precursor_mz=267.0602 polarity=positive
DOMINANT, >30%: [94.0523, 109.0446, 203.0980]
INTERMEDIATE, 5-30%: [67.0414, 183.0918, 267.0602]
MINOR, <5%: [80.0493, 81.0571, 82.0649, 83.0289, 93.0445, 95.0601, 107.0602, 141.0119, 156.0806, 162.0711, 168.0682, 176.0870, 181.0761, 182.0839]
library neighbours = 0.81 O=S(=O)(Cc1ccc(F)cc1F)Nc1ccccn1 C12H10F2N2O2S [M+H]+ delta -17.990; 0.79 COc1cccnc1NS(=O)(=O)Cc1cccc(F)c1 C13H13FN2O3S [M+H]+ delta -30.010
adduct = [M+H]+
candidate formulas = C14H15ClOS (-1.1 ppm), C8H14ClF3O4 (-1.3 ppm), C12H11FN2O2S (+1.5 ppm), C11H10N2O6 (-3.6 ppm), C10H16FO3PS (-4.7 ppm); 18 CHNOPSFCl formulas within 5 ppm
formula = C12H11FN2O2S
diagnostic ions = 109.0446 = fluorobenzyl
smiles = O=S(=O)(Cc1ccc(F)cc1)Nc1cccnc1
instrument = Orbitrap ID-X
collision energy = NCE 20/30/60 merged
